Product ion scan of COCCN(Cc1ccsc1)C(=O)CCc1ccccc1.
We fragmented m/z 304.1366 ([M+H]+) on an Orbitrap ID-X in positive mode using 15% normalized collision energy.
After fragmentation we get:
peak;m/z;I;Ion
1;76.0753;0.20;C3H10NO+
2;88.0753;0.04;C4H10NO+
3;97.0102;1.00;C5H5S+
4;172.0788;0.05;C8H14NOS+
5;176.1068;0.03;C11H14NO+
6;272.1104;0.17;C16H18NOS+
7;304.1367;0.15;C17H22NO2S+
